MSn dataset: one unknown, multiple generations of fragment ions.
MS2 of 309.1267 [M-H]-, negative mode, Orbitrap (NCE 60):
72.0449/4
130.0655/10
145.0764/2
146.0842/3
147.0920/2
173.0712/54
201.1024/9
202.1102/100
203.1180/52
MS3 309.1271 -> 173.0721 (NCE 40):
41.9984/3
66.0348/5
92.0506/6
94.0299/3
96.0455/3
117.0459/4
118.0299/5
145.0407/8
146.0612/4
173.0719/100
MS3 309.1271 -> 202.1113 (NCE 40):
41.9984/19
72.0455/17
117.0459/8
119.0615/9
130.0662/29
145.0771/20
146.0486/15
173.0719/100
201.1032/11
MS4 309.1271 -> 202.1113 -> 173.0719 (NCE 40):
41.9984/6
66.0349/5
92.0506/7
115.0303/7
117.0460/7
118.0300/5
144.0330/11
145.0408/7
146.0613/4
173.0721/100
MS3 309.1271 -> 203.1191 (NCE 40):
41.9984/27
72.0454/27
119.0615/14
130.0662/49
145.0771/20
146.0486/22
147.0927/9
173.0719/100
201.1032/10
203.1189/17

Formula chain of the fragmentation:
C15H21N2O3S- -(C5H12O2S)-> C10H9N2O-
C15H21N2O3S- -(C3H7O2S)-> C12H14N2O- -(C2H5)-> C10H9N2O-
C15H21N2O3S- -(C3H6O2S)-> C12H15N2O-
{"formula": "C15H22N2O3S", "smiles": "O=S(=O)(Nc1ccc2c(c1)CCCN2C(=O)CC)C(C)C"}
